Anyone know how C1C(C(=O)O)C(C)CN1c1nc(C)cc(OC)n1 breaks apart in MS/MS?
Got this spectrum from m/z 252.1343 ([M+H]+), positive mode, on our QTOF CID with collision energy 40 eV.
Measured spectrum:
strong (>30%): 123.056 152.083 206.130 216.114 234.125
medium (5-30%): 83.025 92.050 123.093 133.077 151.088 164.086 169.098 176.083 190.098 191.107 204.114
Collision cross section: 156.8
